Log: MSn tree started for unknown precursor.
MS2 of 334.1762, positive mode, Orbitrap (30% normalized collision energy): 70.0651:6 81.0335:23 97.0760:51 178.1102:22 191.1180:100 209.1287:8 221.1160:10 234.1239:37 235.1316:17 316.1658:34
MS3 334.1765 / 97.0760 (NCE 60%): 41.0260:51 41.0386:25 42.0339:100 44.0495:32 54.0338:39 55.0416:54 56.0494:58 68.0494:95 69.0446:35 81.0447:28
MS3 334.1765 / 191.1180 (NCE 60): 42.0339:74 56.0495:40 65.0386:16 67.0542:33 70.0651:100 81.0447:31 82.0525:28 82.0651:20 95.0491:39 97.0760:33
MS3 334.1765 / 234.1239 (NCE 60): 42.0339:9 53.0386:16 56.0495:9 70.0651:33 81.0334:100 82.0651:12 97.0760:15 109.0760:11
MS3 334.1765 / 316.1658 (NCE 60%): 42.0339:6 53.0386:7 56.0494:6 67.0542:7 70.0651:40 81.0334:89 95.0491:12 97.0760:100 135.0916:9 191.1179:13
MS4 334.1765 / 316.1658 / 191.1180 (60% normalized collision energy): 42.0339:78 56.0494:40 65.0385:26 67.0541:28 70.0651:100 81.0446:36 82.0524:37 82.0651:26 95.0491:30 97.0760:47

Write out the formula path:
C17H24N3O4+, minus C12H15NO4 gives C5H9N2+
C17H24N3O4+, minus C6H9NO3 gives C11H15N2O+
C17H24N3O4+, minus C5H8O2 gives C12H16N3O2+
C17H24N3O4+, minus H2O gives C17H22N3O3+, minus C6H7NO2 gives C11H15N2O+
Adduct: [M+H]+
Formula: C17H23N3O4
Smiles: O=C(CN1CCN(CC(O)c2ccco2)CC1)NCc1ccco1
